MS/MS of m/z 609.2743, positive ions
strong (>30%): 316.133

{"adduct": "[2M+Na]+", "formula": "C16H20FNO3", "instrument": "Bruker timsTOF Pro 2", "collision_energy": "40 eV", "ccs": "241.7"}
